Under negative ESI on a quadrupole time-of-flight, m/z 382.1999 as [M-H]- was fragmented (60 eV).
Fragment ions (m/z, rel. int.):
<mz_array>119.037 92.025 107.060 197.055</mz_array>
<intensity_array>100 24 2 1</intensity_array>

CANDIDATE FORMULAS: C19H25N7O2 (+0.5 ppm), C21H34ClNOS (+5.8 ppm), C23H29NO4 (-6.5 ppm), C15H31ClFN5O3 (-7.2 ppm); 51 CHNOPSFCl formulas within 10 ppm
FORMULA: C19H25N7O2
PRECURSOR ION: C19H24N7O2-
FRAGMENTS: 119.037 C5H3N4-; 92.025 C4H2N3-
RDBE: 11
SMILES: COCCN1C(=O)CC(CNc2nccnc2C#N)C1c1cnn(C(C)C)c1
